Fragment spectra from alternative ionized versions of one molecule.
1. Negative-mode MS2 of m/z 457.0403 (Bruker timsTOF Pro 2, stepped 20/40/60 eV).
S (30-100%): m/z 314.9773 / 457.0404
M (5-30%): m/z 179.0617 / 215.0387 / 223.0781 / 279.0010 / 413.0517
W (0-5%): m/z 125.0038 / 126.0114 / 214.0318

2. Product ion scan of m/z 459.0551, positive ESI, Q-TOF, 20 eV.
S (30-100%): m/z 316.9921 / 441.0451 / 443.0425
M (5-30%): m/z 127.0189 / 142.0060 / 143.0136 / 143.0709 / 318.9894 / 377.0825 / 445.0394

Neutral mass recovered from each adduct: 458.0476 from 457.0403 as [M-H]-; 458.0478 from 459.0551 as [M+H]+.
- Determine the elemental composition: C19H20Cl2N2O5S
- Which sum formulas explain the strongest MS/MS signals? from the [M-H]- precursor, 413.0517 C18H19Cl2N2O3S-, 314.9773 C12H9Cl2N2O2S-, 126.0114 C6H5ClN-
- Give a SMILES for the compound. CC(C)(CC(=O)O)CC(=O)Nc1ccc(Cl)c(S(=O)(=O)Nc2cccc(Cl)c2)c1
